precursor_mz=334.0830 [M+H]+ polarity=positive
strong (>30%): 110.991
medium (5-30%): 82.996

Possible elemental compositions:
C12H25Cl2NOS2 (+0.8 ppm), C10H12F5N3O4 (+2.8 ppm), C16H13F2N3OS (+3.0 ppm), C9H17ClFN3O7 (+5.5 ppm), C11H22ClFNO3PS (+8.0 ppm); 79 CHNOPSFCl formulas within 10 ppm
Which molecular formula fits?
C16H13F2N3OS
Which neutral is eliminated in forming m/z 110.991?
C11H11F2N3
Notes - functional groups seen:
amide; aniline nitrogen; nitrile; benzene ring; piperazine; thiophene; aryl fluoride
Molecular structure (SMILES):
N#Cc1cc(F)c(N2CCN(C(=O)c3ccsc3)CC2)c(F)c1
MS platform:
Bruker timsTOF Pro 2
Which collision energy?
40 eV
CCS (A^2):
180.1
